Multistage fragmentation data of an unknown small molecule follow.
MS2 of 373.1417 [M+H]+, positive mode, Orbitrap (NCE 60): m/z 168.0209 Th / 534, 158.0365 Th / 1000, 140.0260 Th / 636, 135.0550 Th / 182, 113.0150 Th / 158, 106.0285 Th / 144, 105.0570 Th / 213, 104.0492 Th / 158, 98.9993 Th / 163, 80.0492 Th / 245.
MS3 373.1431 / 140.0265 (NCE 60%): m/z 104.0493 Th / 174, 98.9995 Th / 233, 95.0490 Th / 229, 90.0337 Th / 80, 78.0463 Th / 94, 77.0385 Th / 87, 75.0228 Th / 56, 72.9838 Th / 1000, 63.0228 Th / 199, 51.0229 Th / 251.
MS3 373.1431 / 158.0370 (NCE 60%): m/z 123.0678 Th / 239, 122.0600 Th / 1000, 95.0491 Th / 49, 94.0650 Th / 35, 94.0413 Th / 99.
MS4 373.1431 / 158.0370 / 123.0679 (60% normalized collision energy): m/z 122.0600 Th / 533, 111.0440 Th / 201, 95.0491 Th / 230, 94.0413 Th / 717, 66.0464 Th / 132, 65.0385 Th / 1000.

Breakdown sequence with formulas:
C19H22ClN4O2+, minus C12H15N3O2 gives C7H7ClN+
{"formula": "C19H21ClN4O2", "smiles": "C(=O)(c1ccncc1)N1CCC(NC(=O)c2cc(NC)ccc2Cl)CC1"}
